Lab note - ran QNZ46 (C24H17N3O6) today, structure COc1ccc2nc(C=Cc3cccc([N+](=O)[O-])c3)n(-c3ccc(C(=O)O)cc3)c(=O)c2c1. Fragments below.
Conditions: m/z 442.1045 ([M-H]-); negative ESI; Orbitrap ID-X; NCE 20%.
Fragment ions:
mass = { 122.0245,368.1153,383.0900,398.1132,400.1039,442.1031 };
RelativeIntensity = { 0.062,0.185,0.620,0.764,0.088,1.000 };
